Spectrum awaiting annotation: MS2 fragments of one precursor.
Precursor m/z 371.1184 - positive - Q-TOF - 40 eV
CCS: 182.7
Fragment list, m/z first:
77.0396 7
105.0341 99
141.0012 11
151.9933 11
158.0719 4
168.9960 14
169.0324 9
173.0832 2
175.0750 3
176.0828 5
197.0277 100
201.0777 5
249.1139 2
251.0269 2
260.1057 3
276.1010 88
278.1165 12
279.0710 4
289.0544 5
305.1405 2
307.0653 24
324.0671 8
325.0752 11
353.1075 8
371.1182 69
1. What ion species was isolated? [M+H]+
2. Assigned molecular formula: C18H18N4O3S
3. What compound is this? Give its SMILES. CCS(=O)(=O)c1cccc(C(=O)Nc2cccc(-c3ncn(C)n3)c2)c1
4. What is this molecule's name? 3-(ethanesulfonyl)-N-[3-(1-methyl-1H-1,2,4-triazol-3-yl)phenyl]benzamide
